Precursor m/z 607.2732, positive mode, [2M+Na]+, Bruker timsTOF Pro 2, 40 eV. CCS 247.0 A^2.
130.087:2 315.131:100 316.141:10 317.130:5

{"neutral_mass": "292.1423", "formula": "C15H20N2O4", "precursor_ion": "C30H40N4NaO8+", "fragments": "315.131 C15H20N2NaO4+", "smiles": "c1cc(C(=O)NCC2CCCOC2)ncc1C(=O)OCC"}
